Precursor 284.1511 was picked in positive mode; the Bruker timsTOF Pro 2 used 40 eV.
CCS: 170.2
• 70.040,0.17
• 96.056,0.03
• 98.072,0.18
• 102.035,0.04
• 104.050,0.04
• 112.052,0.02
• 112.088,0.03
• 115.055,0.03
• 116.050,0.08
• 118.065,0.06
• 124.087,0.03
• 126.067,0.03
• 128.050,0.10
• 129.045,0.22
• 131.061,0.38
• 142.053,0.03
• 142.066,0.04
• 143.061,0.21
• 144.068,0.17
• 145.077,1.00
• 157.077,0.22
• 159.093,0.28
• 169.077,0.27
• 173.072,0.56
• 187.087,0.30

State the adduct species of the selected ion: [M+H]+
Computed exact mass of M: 283.1433
Candidate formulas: C12H26FNOS2 (-0.6 ppm), C15H17N5O (+1.8 ppm), C11H25NO5S (-5.4 ppm), C9H19F2N5O3 (-6.3 ppm), C10H23FN3O3P (-8.1 ppm); 16 CHNOPSFCl formulas within 10 ppm
Molecular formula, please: C15H17N5O
Fragment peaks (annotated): 187.087 C11H11N2O+; 173.072 C10H9N2O+; 159.093 C10H11N2+; 145.077 C9H9N2+; 131.061 C8H7N2+
Fragment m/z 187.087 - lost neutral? C4H7N3
Best-matching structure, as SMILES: CCn1cnnc1C1CN(c2ccc(C#N)cc2)CCO1
